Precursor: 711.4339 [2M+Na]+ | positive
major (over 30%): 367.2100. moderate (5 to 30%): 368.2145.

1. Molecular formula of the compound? C19H28N4O2
2. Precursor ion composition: C38H56N8NaO4+
3. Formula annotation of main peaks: 367.2100 C19H28N4NaO2+
4. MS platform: Bruker timsTOF Pro 2
5. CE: 40 eV
6. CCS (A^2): 264.3
